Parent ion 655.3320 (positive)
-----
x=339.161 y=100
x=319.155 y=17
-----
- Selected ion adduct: [2M+Na]+
- Composition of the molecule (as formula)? C14H22F2N4O2
- Which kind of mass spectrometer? Bruker timsTOF Pro 2
- Collision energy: 40 eV
- Collision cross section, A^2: 243.7
